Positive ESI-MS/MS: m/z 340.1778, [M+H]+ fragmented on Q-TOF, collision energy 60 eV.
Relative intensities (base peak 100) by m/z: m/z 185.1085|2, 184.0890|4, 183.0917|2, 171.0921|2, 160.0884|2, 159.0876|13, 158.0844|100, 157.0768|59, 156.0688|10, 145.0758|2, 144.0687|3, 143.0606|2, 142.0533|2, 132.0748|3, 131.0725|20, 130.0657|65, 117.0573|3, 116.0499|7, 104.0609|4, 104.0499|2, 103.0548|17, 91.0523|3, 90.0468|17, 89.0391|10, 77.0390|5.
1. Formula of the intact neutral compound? C18H21N5O2
2. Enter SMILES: Cc1noc(C2C(C)OCCN2Cc2ccc(-n3ccnc3)cc2)n1
